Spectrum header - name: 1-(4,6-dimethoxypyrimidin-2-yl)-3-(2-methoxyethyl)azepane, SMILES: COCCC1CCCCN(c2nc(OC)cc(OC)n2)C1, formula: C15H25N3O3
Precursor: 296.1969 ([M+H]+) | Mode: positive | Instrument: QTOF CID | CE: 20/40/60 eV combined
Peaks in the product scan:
dominant [over 30%]: 296.1990 | intermediate [5 to 30%]: 264.1712 / 182.0929 / 168.0772 / 156.0772 / 139.0508 | minor [up to 5%]: 208.1084 / 194.0930 / 100.0398
